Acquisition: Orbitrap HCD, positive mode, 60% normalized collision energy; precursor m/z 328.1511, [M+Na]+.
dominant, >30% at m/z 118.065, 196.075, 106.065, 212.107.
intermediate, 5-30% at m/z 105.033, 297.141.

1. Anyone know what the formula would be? C17H23NO4
2. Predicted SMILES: COC(=O)C(NC(=O)OCc1ccccc1)C1CCCCC1
